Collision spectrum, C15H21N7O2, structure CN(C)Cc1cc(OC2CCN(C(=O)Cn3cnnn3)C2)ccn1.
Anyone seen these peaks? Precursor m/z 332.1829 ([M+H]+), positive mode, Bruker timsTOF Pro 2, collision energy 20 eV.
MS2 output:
70.0655(5) [C4H8N+]  152.0830(7)  153.1032(100) [C8H13N2O+]  304.1772(60)  332.1834(93) [C15H22N7O2+]
CCS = 168.2
